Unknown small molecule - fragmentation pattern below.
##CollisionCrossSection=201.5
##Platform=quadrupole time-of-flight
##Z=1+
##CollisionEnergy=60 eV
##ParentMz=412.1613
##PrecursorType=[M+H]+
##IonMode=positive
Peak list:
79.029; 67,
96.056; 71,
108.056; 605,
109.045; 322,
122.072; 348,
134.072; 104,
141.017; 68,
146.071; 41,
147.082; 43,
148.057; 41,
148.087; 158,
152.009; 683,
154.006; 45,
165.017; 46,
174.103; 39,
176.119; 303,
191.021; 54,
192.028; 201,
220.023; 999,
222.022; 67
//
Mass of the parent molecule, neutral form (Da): 411.1529. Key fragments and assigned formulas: 220.023 C11H7FNOS+; 192.028 C10H7FNS+; 176.119 C10H14N3+; 148.087 C8H10N3+; 134.072 C7H8N3+; 122.072 C6H8N3+; 109.045 C7H6F+; 108.056 C5H6N3+. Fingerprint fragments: 109.045 = fluorobenzyl. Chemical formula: C21H22FN5OS. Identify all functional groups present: amide, aniline nitrogen, benzene ring, piperidine, thiazole, pyrimidine, aryl fluoride. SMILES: O=C(NCC1CCN(c2ncccn2)CC1)c1csc(Cc2ccccc2F)n1.
